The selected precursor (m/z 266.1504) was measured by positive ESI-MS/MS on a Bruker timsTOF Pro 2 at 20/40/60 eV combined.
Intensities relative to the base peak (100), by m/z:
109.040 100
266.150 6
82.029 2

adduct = [M+H]+
neutral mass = 265.1426
candidate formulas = C13H19N3O3 (+1.8 ppm), C11H21F2N3S (+2.6 ppm), C8H20ClN7O (+5.0 ppm), C13H22ClF2N (+8.4 ppm); 10 CHNOPSFCl formulas within 10 ppm
formula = C13H19N3O3
smiles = CCOC(=O)C1CCN(C(=O)c2cnn(C)c2)CC1
